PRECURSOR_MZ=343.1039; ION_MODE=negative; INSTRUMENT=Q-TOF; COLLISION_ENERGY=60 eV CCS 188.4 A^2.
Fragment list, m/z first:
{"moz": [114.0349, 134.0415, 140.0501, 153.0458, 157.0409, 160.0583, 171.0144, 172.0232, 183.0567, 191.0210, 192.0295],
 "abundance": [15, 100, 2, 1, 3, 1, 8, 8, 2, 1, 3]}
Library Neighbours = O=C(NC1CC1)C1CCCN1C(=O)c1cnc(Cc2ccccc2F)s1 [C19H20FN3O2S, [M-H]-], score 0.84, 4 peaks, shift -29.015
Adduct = [M-H]-
Formula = C17H17FN4OS
Precursor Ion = C17H16FN4OS-
Groups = amide; benzene ring; pyrazole; thiazole; aryl fluoride
Smiles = Cn1nccc1CCNC(=O)c1cnc(Cc2ccccc2F)s1
